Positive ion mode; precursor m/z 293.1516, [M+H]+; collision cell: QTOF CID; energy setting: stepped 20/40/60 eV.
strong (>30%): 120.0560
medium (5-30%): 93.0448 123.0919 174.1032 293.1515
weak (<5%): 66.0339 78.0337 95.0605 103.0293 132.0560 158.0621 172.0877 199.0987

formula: C16H16N6
smiles: CC(C)C(Nc1ccc(C#N)cn1)c1nnc2ccccn12
name: 6-[(2-methyl-1-{[1,2,4]triazolo[4,3-a]pyridin-3-yl}propyl)amino]pyridine-3-carbonitrile
